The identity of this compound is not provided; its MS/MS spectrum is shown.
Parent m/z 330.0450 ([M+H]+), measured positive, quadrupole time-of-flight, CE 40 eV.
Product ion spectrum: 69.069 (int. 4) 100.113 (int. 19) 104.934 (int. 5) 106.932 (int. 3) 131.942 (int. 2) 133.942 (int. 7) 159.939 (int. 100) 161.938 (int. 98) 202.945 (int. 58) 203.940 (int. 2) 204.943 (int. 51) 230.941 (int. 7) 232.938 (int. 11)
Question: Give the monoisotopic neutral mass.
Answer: 329.0375
Question: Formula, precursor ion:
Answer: C12H17BrN3O3+
Question: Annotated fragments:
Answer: 230.941 C6H4BrN2O3+, 202.945 C5H4BrN2O2+, 100.113 C6H14N+, 69.069 C5H9+
Question: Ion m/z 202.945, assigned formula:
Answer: C5H4BrN2O2+
Question: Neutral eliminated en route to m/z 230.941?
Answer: C6H13N
Question: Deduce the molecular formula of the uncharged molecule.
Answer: C12H16BrN3O3
Question: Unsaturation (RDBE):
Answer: 6
Question: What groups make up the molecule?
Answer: amide, pyrimidine, aryl bromide
Question: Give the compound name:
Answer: 2-(5-bromo-2,4-dioxo-1,2,3,4-tetrahydropyrimidin-1-yl)-N-cyclopentyl-N-methylacetamide
Question: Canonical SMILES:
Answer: CN(C(=O)Cn1cc(Br)c(=O)[nH]c1=O)C1CCCC1
